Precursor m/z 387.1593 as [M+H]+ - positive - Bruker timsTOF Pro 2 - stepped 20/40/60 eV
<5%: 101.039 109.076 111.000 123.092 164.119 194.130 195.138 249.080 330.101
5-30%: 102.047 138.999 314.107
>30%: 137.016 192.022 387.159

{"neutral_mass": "386.1510", "precursor_ion": "C20H24ClN4O2+", "formula": "C20H23ClN4O2", "smiles": "Cc1nn(Cc2ncc(-c3ccc(Cl)cc3)o2)c(C)c1C1COCCN1C", "name": "3-(1-{[5-(4-chlorophenyl)-1,3-oxazol-2-yl]methyl}-3,5-dimethyl-1H-pyrazol-4-yl)-4-methylmorpholine"}
